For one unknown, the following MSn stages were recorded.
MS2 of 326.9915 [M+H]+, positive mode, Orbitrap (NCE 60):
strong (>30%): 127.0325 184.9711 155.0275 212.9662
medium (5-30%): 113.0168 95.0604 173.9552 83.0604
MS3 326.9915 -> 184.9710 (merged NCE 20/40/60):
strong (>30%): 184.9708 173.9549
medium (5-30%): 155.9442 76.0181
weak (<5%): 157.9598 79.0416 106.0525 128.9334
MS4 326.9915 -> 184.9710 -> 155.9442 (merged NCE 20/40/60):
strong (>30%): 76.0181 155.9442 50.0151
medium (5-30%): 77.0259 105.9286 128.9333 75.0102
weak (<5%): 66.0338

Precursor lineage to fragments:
C11H12BrN4OS+ -(C5H6N2OS)-> C6H6BrN2+ -(CH3N)-> C5H3BrN+
formula: C11H11BrN4OS
smiles: n1cc(Br)ccc1NC(=O)CSc1nccn1C
name: N-(5-bromopyridin-2-yl)-2-[(1-methyl-1H-imidazol-2-yl)sulfanyl]acetamide
